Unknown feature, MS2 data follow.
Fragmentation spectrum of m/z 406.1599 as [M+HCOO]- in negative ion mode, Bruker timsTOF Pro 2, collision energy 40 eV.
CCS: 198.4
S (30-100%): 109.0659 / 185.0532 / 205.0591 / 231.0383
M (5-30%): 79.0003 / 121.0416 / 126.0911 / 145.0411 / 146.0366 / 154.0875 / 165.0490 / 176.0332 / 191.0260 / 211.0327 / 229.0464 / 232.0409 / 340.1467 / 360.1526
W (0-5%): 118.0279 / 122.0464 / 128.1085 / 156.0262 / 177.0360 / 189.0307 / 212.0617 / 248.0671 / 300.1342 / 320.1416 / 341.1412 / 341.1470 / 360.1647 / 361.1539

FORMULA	C16H22F3N3O3
SMILES	O=C(NCc1ccnc(OCC(F)(F)F)c1)NC1CCCCC1CO
